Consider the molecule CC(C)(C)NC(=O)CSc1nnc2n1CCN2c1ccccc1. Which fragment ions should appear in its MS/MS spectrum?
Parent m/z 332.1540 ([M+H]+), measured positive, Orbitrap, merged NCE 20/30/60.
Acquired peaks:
S > 30 %	148.021 189.048 259.065 [C12H11N4OS+] 276.091 [C12H14N5OS+] 332.154 [C16H22N5OS+]
M 5–30 %	162.037 187.098 [C10H11N4+] 218.062
W ≤ 5 %	57.070 [C4H9+] 58.028 [C2H4NO+] 90.000 [C2H4NOS+] 105.033 160.087 161.017 217.055 [C10H9N4S+] 219.070 [C10H11N4S+] 231.070 [C11H11N4S+] 258.080 [C12H12N5S+]
